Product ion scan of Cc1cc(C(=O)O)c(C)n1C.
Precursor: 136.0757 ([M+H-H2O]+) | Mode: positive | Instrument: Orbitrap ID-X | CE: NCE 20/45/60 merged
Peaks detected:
41.039|10,42.034|5,65.038|14,67.054|22,93.057|3 = C6H7N+,136.075|100 = C8H10NO+
